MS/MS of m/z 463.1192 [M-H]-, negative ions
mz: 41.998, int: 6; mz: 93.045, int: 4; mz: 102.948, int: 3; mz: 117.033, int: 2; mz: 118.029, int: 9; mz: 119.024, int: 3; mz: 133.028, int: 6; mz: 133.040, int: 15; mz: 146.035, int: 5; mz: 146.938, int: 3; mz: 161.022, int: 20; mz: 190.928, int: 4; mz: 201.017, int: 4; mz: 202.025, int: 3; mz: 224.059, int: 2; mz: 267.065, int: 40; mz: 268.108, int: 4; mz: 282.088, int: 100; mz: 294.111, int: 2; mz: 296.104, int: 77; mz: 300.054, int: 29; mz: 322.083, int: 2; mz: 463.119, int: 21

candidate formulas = C22H18ClFN8O (-2.4 ppm), C24H21ClN4O4 (+2.9 ppm), C17H28F3O7PS (+4.2 ppm); 177 CHNOPSFCl formulas within 5 ppm
formula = C24H21ClN4O4
precursor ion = C24H20ClN4O4-
smiles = COc1ccc(Cn2c(=O)c3ncccc3n(CC(=O)NCc3ccccc3Cl)c2=O)cc1
instrument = Orbitrap ID-X
collision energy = merged NCE 20/30/60
